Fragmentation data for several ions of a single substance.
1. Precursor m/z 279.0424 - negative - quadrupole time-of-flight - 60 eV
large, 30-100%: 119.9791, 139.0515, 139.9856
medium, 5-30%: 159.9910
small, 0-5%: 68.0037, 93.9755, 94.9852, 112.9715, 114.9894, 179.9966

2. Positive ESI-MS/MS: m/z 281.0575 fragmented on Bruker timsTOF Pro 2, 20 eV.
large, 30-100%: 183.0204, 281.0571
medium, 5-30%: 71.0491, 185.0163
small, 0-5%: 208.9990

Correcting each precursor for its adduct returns 280.0497 from 279.0424 as [M-H]-; 280.0502 from 281.0575 as [M+H]+.
{"formula": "C10H11F3N2O2S", "fragments": "from the [M-H]- precursor, 159.9910 C5H2F2N2S-; 119.9791 C5N2S-; 93.9755 C4NS-", "smiles": "Cc1nc(NC(=O)C2CCCO2)sc1C(F)(F)F"}
